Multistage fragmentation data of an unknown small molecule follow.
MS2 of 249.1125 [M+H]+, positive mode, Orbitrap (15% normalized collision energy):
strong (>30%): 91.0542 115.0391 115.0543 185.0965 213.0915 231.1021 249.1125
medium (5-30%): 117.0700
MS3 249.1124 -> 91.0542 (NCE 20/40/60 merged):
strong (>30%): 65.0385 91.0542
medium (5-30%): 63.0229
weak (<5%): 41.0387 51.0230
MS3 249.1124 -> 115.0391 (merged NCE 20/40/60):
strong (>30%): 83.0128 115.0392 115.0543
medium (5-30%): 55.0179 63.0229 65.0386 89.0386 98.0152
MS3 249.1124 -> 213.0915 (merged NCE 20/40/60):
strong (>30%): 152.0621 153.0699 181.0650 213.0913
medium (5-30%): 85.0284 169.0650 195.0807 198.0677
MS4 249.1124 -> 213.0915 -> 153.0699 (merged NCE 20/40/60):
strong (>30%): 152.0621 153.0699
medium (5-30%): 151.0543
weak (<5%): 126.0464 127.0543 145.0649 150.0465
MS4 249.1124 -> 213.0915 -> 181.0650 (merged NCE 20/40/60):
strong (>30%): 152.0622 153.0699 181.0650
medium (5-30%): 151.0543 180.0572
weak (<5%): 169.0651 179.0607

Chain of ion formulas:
C14H17O4+ -(C7H10O4)-> C7H7+
C14H17O4+ -(C9H10O)-> C5H7O3+
C14H17O4+ -(H4O2)-> C14H13O2+ -(C2H4O2)-> C12H9+
C14H17O4+ -(H4O2)-> C14H13O2+ -(CH4O)-> C13H9O+
1. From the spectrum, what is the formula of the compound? C14H16O4
2. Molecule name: (+)-Dihydrokawain-5-ol
3. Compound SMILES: COC1=CC(=O)OC(CCc2ccccc2)C1O
